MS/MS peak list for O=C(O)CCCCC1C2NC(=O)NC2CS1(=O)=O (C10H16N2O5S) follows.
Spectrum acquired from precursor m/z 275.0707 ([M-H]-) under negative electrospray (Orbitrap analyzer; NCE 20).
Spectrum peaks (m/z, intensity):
41.998 77
150.092 875
168.102 749
171.048 93
179.038 92
188.074 113
194.081 244
211.108 414
214.054 278
215.038 77
232.064 771
275.070 999
